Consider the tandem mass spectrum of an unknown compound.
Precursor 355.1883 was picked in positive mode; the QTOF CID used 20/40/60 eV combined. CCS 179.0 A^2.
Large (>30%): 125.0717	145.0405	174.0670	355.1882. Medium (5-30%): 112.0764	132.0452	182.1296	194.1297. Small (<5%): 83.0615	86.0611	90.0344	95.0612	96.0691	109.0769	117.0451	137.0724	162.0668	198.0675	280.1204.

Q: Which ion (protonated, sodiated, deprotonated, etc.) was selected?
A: [M+H]+
Q: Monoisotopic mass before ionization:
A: 354.1804
Q: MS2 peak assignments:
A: 182.1296 C9H16N3O+, 174.0670 C9H8N3O+, 145.0405 C8H5N2O+, 125.0717 C6H9N2O+, 112.0764 C6H10NO+
Q: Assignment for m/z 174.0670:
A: C9H8N3O+
Q: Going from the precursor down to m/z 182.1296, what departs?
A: C9H7N3O
Q: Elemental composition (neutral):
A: C18H22N6O2
Q: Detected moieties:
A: tertiary amine, benzene ring, morpholine, pyrazole, pyrimidine
Q: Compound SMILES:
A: CN1CCOC(CNc2nc3ccccc3c(=O)[nH]2)C1c1ccnn1C
Q: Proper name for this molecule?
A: 2-({[(2S,3S)-4-methyl-3-(1-methyl-1H-pyrazol-5-yl)morpholin-2-yl]methyl}amino)-3,4-dihydroquinazolin-4-one
